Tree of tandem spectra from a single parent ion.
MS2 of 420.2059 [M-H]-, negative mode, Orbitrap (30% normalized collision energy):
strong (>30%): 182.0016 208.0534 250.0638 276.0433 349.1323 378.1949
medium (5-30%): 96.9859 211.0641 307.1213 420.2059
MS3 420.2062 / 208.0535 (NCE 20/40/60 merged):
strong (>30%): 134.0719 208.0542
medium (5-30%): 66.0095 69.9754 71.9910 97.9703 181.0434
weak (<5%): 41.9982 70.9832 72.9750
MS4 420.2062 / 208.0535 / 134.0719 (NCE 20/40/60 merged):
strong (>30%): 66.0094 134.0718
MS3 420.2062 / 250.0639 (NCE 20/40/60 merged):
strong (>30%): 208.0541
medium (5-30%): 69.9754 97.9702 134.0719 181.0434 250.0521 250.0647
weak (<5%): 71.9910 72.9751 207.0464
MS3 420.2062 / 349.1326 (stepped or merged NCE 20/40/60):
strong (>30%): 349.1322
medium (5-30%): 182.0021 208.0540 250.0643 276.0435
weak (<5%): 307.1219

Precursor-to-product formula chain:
C20H30N5O3S-, minus C11H20N2O2 gives C9H10N3OS-
C20H30N5O3S-, minus C4H9N gives C16H21N4O3S-
{"formula": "C20H31N5O3S", "class": "Organonitrogen compounds / N-arylamides", "name": "N-BUTYL-1-[4-ACETAMIDO-5-(PYRROLIDINE-1-CARBONYL)-1,3-THIAZOL-2-YL]PIPERIDINE-4-CARBOXAMIDE", "smiles": "CCCCNC(=O)C1CCN(c2nc(NC(C)=O)c(C(=O)N3CCCC3)s2)CC1"}
